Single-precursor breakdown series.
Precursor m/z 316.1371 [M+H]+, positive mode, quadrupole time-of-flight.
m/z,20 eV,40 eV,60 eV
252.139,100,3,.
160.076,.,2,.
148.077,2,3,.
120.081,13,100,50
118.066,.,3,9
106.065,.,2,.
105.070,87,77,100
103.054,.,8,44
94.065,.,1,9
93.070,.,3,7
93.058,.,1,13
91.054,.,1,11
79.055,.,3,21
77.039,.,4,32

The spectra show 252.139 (C17H18NO+) as the strongest signal at low energy, with 105.070 (C8H9+) taking its place at high energy.
Predicted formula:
C18H21NO2S
Identify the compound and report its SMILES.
Cc1ccc(CC(=O)Nc2cccc(CS(C)=O)c2C)cc1
